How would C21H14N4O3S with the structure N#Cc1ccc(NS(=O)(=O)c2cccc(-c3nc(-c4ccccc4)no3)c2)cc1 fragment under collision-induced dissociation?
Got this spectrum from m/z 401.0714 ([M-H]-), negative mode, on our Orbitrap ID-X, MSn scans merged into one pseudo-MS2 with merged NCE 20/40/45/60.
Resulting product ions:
质荷比, 相对强度, 归属
41.9982, 42, 
66.0348, 31, 
90.0349, 45, C6H4N-
115.0302, 60, C7H3N2-
116.0378, 346, C7H4N2-
117.0457, 1000, C7H5N2-
118.0298, 36, 
179.9993, 55, C7H4N2O2S-
191.0612, 72, C13H7N2-
216.0565, 160, 
218.0722, 296, 
219.0562, 830, C14H7N2O-
234.0664, 82, 
244.0507, 37, 
256.0306, 203, C13H8N2O2S-
282.0338, 520, C14H8N3O2S-
288.0202, 79, 
298.0284, 30, C14H8N3O3S-
337.1092, 360, 
401.0710, 817, C21H13N4O3S-
